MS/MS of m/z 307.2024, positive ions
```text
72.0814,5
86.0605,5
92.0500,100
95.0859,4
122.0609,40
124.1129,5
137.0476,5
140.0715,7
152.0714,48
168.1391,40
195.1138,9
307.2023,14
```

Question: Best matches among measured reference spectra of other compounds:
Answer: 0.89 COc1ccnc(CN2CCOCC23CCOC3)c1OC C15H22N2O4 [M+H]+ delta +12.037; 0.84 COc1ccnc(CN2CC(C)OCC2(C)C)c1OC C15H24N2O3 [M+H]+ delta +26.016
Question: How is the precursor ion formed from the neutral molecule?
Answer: [M+H]+
Question: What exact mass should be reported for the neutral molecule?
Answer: 306.1943
Question: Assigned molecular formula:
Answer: C17H26N2O3
Question: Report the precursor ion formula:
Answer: C17H27N2O3+
Question: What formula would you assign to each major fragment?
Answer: 195.1138 C10H15N2O2+; 168.1391 C10H18NO+; 152.0714 C8H10NO2+; 122.0609 C7H8NO+; 92.0500 C6H6N+
Question: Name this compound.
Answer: 10-[(3,4-dimethoxypyridin-2-yl)methyl]-7-oxa-10-azaspiro[4.6]undecane
Question: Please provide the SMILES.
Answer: COc1ccnc(CN2CCOCC3(CCCC3)C2)c1OC
Question: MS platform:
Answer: Bruker timsTOF Pro 2
Question: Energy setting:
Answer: 40 eV
Question: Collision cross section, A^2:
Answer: 172.1
